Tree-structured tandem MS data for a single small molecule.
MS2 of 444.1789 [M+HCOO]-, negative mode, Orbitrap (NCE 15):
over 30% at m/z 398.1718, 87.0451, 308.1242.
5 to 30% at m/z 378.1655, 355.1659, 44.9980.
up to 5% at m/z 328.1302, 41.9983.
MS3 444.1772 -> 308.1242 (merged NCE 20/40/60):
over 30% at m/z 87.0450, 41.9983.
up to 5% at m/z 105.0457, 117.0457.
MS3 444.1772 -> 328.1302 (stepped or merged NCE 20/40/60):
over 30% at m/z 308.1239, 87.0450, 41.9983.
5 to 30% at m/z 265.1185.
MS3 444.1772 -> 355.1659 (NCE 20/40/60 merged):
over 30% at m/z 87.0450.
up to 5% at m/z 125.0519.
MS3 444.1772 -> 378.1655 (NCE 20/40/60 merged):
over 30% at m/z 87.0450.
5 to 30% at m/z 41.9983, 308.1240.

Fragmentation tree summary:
C19H27FN3O8- -(C5H9FO3)-> C14H18N3O5-
C19H27FN3O8- -(C2H9FO4)-> C17H18N3O4-
C19H27FN3O8- -(C2H3NO3)-> C17H24FN2O5-
C19H27FN3O8- -(CH3FO2)-> C18H24N3O6-
Which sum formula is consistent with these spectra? C18H26FN3O6. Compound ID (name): Mericitabine. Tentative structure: CC(C)C(=O)OCC1OC(n2ccc(N)nc2=O)C(C)(F)C1OC(=O)C(C)C.
